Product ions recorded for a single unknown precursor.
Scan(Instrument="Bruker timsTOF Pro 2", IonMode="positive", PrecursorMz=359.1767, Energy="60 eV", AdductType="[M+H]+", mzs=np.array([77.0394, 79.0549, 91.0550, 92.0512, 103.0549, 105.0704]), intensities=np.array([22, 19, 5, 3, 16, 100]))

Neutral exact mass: 358.1681. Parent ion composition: C23H23N2O2+. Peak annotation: 105.0704 C8H9+, 103.0549 C8H7+, 91.0550 C7H7+, 79.0549 C6H7+, 77.0394 C6H5+. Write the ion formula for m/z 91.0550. C7H7+. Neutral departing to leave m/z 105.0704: C15H14N2O2. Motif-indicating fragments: 91.0550 = benzyl/tropylium; 77.0394 = phenyl. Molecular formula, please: C23H22N2O2. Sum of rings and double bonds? 14. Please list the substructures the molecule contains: amide, benzene ring, pyridine. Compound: N-[(2-methylphenyl)methyl]-N-[(pyridin-2-yl)methyl]-2,3-dihydro-1-benzofuran-2-carboxamide. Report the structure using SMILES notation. O=C(C1Cc2ccccc2O1)N(Cc1ccccn1)Cc1ccccc1C.
